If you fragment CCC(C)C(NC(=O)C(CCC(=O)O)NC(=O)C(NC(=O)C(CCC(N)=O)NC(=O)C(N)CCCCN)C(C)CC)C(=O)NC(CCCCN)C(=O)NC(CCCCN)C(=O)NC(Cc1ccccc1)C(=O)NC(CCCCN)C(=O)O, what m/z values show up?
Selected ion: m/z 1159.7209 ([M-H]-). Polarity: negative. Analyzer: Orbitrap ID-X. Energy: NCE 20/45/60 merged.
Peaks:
mass/charge, I(rel) %
127.0510, 29
144.1139, 31
145.0978, 56
222.1241, 28
222.1605, 30
223.1080, 34
231.1489, 18
240.1349, 23
257.1972, 22
272.2083, 27
350.2180, 39
368.2289, 100
